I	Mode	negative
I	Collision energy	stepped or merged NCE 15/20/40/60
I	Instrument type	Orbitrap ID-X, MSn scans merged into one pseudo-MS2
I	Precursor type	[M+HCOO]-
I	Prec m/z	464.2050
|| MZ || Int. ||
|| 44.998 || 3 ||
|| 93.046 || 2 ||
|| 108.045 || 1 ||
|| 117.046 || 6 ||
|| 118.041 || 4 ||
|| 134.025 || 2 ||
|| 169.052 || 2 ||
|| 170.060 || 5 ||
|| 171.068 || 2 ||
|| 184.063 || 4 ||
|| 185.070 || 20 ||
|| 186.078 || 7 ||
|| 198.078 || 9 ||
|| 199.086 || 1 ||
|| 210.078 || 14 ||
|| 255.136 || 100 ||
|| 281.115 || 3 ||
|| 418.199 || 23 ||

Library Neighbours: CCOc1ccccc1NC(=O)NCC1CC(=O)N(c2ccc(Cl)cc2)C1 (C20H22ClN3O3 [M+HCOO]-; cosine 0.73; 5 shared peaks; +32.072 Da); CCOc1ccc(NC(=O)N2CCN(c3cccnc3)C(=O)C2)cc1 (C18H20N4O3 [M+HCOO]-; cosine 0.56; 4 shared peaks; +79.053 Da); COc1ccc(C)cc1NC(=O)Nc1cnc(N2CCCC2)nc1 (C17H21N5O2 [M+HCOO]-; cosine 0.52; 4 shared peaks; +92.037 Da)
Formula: C22H25N7O2
Neutral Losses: CH2O2 (formic acid from the adduct) to 418.199
Smiles: CCOc1ccccc1NC(=O)N1CCN(c2ccc(Nc3cccnc3)nn2)CC1
